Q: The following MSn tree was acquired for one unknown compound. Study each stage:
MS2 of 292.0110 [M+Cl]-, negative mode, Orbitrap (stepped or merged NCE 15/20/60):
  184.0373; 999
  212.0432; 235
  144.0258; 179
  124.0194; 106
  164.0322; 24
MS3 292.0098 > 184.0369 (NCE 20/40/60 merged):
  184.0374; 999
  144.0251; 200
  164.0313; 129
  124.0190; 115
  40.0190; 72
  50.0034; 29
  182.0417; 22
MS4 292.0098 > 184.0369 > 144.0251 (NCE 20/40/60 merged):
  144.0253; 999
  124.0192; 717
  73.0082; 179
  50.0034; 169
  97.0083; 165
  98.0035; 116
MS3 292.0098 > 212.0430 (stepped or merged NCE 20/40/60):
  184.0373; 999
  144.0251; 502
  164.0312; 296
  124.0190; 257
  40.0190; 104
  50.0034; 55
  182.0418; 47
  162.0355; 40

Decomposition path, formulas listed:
C10H6ClF3N3O2- -(CHClO2)-> C9H5F3N3-
FORMULA	C10H6F3N3O2
SMILES	O=C(O)c1cn(-c2cccc(C(F)(F)F)c2)nn1
